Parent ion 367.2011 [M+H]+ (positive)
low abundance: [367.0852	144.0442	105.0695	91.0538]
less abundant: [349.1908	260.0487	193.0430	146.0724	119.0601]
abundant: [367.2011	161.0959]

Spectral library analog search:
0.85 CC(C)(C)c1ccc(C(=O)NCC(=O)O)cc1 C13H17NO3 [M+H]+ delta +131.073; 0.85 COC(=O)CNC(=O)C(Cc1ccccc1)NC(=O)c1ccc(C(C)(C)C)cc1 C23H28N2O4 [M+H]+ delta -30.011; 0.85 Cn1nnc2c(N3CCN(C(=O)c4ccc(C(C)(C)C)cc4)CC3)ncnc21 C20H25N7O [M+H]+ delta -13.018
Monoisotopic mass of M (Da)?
366.1943
Candidate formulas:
C22H26N2O3 (-1.4 ppm), C13H28FN6O3P (-1.7 ppm), C17H35ClN2S2 (+2.2 ppm), C14H28ClFN6O2 (-2.2 ppm), C16H31ClN2O5 (+4.6 ppm); 25 CHNOPSFCl formulas within 5 ppm
MolecularFormula:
C22H26N2O3
Losses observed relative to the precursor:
H2O (water) to 349.1908
Which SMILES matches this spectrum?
COc1ccc(NC(=O)c2ccc(C(C)(C)C)cc2)cc1N1CCCC1=O
Instrument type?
Orbitrap ID-X
CE:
NCE 20/45/60 merged
